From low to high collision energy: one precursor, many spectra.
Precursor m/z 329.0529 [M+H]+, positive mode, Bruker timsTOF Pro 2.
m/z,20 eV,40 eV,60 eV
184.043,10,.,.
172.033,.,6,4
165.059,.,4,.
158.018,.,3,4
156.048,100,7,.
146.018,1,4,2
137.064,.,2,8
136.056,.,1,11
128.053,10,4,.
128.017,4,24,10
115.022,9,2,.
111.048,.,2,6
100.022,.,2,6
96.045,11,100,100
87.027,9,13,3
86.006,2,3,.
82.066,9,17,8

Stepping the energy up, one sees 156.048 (C7H10NOS+) lose its lead to 96.045 (C5H6NO+).
Top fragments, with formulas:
156.048 C7H10NOS+; 136.056 C8H7FN+; 96.045 C5H6NO+; 87.027 C4H7S+
What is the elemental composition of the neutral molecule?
C14H14ClFN2O2S
What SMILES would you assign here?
Cc1cc(CSC(C)C(=O)Nc2ccc(F)cc2Cl)on1
Proper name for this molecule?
N-(2-chloro-4-fluorophenyl)-2-{[(3-methyl-1,2-oxazol-5-yl)methyl]sulfanyl}propanamide
